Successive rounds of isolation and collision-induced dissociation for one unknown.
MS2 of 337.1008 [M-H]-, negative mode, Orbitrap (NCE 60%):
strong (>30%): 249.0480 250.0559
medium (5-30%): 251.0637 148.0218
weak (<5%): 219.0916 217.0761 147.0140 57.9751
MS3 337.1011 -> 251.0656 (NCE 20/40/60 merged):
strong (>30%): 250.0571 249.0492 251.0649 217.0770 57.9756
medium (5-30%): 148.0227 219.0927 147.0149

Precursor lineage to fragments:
C19H17N2O2S- -(C4H6O2)-> C15H11N2S-
Composition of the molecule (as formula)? C19H18N2O2S
Record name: 2-[(4,5-diphenyl-1H-imidazol-2-yl)sulfanyl]butanoic acid
2D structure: CCC(Sc1nc(-c2ccccc2)c(-c2ccccc2)[nH]1)C(=O)O
